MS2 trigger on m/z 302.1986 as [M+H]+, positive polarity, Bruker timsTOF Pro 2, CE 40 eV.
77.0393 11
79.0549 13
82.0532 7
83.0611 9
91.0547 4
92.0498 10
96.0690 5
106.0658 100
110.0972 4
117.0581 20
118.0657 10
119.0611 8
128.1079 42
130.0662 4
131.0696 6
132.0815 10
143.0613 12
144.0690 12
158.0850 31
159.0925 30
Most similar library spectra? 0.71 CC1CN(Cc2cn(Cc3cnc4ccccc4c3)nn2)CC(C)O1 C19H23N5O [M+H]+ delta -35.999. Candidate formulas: C14H28N3O2P (-2.0 ppm), C16H23N5O (+3.5 ppm), C13H27N5OS (-7.7 ppm), C15H27NO5 (+8.0 ppm); 10 CHNOPSFCl formulas within 10 ppm. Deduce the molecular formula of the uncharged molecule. C16H23N5O. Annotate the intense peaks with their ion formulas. 128.1079 C7H14NO+; 110.0972 C7H12N+; 106.0658 C7H8N+; 92.0498 C6H6N+; 91.0547 C7H7+; 79.0549 C6H7+; 77.0393 C6H5+. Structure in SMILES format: Cc1ncccc1Cn1cc(CN2CC(C)OC(C)C2)nn1.
